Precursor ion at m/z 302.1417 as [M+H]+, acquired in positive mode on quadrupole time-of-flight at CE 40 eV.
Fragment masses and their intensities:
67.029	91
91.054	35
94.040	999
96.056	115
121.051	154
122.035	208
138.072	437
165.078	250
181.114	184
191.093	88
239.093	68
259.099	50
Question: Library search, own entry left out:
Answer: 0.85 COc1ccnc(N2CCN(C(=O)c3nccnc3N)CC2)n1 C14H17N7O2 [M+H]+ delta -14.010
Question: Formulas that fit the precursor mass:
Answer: C15H16FN5O (+1.8 ppm), C8H24N5O3PS (+2.2 ppm), C15H19N5S (-5.6 ppm), C10H25ClN3O3P (+7.4 ppm), C10H19N7O2S (+7.7 ppm); 30 CHNOPSFCl formulas within 10 ppm
Question: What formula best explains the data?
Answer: C15H16FN5O
Question: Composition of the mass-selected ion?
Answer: C15H17FN5O+
Question: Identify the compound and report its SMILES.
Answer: Nc1nccnc1C(=O)N1CCN(c2ccccc2F)CC1
